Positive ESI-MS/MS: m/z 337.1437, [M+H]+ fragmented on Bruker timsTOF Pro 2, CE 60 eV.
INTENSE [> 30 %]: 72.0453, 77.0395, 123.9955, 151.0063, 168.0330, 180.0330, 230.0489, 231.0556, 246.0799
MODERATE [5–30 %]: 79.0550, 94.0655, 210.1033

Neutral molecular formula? C16H21ClN4O2
Proposed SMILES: c1c(Cl)c(N2CCCC(O)(CC(=O)N(C)C)C2)nc(C)c1C#N
